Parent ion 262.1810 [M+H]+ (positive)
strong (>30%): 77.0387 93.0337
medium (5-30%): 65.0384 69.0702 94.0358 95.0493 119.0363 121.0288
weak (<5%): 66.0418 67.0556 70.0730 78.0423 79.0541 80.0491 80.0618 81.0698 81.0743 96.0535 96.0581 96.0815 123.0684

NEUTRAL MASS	261.1729
CANDIDATE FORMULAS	C16H23NO2 (+3.2 ppm), C11H24ClN5 (+6.5 ppm), C9H20FN7O (+9.1 ppm); 6 CHNOPSFCl formulas within 10 ppm
FORMULA	C16H23NO2
FRAGMENTS	93.0337 C6H5O+; 77.0387 C6H5+; 65.0384 C5H5+
GROUPS	amide; benzene ring
SMILES	CNC(=O)c1cccc(OCCCC2CCCC2)c1
INSTRUMENT	Bruker timsTOF Pro 2
COLLISION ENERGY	60 eV
CCS	174.9
